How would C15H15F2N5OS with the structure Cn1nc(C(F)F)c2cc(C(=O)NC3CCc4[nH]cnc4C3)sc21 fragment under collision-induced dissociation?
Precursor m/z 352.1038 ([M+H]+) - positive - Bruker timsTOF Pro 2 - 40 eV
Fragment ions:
below 5%: 119.0613 / 120.0686 / 169.0236 / 352.1058 | 5-30%: 77.0396 / 94.0663 / 104.0504 / 232.0353 / 332.0985 | above 30% of base peak: 121.0769 / 212.0297 / 215.0096
